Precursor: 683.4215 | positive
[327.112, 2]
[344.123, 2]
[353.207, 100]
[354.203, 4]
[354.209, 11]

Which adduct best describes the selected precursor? [2M+Na]+
Give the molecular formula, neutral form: C17H26N6O
MS2 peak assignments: 353.207 C17H26N6NaO+
Which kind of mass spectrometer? Bruker timsTOF Pro 2
CE: stepped 20/40/60 eV
Collision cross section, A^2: 253.9
